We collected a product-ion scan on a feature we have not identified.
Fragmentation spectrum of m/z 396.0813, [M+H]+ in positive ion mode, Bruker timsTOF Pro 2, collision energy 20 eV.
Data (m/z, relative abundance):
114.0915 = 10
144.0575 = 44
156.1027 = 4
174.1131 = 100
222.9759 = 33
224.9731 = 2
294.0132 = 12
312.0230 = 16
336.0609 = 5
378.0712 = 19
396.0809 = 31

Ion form [M+H]+; neutral M computed as 396.0813 - 1.0073 = 395.0740.
The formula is C18H22BrNO4 (+2.0 ppm, RDBE 8).
With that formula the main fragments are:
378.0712 C18H21BrNO3+, loss of water (H2O)
336.0609 C16H19BrNO2+, loss of acetic acid (C2H4O2)
312.0230 C13H15BrNO3+, loss of C5H8O
294.0132 C13H13BrNO2+, loss of C5H10O2
222.9759 C10H8BrO+, loss of C8H15NO3
174.1131 C8H16NO3+, loss of C10H7BrO
156.1027 C8H14NO2+, loss of C10H9BrO2
144.0575 C10H8O+, loss of C8H15BrNO3
114.0915 C6H12NO+, loss of C12H11BrO3
Interpreted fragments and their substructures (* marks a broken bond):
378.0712 *C(=O)CCN(C(=O)C1CC1c1cccc(Br)c1)C1CCOCC1
336.0609 *CN(C(=O)C1CC1c1cccc(Br)c1)C1CCOCC1
312.0230 *N(CCC(=O)O)C(=O)C1CC1c1cccc(Br)c1
294.0132 *C(=O)CCN(*)C(=O)C1CC1c1cccc(Br)c1
Everything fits O=C(O)CCN(C(=O)C1CC1c1cccc(Br)c1)C1CCOCC1, a C18H22BrNO4 molecule.
